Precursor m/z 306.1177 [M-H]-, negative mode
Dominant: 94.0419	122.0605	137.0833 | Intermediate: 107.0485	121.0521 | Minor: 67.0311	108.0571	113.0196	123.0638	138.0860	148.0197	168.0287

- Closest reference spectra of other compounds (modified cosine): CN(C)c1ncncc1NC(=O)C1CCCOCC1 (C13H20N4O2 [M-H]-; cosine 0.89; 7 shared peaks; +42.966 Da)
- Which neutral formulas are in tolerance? C14H15F2N5O (+1.7 ppm), C11H16F3N5O2 (-2.1 ppm), C10H22N5O2PS (+5.8 ppm), C15H24Cl2FN (-6.5 ppm), C11H19F2N5OS (-9.3 ppm); 30 CHNOPSFCl formulas within 10 ppm
- Based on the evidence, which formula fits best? C14H15F2N5O
- Give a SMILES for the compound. CN(C)c1ncncc1NC(=O)NCc1cc(F)ccc1F
- MS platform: Bruker timsTOF Pro 2
- Collision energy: 40 eV
- CCS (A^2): 170.8
